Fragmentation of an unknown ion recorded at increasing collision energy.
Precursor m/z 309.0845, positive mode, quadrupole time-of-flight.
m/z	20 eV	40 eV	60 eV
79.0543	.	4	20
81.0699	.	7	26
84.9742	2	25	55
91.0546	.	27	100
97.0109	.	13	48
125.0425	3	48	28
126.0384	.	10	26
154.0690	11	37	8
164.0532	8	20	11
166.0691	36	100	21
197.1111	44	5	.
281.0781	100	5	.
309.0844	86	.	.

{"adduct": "[M+H]+", "fragments": "197.1111 C10H17N2S+, 166.0691 C9H12NS+, 164.0532 C9H10NS+, 154.0690 C8H12NS+, 126.0384 C6H8NS+, 125.0425 C7H9S+, 97.0109 C5H5S+, 81.0699 C6H9+", "formula": "C13H16N4OS2", "smiles": "Cc1nc2c(s1)CCCC2CN(C)C(=O)c1csnn1", "name": "N-methyl-N-[(2-methyl-4,5,6,7-tetrahydro-1,3-benzothiazol-4-yl)methyl]-1,2,3-thiadiazole-4-carboxamide"}
